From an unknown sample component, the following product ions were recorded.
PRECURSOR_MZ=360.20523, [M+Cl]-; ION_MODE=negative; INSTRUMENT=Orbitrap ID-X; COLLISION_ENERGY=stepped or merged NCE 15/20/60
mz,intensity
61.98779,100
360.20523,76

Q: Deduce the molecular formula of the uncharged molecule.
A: C17H31N3O3
Q: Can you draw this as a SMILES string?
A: CC1(C)CC(NC(=O)N2CCN(C(=O)C(C)(C)C)CC2)CCO1
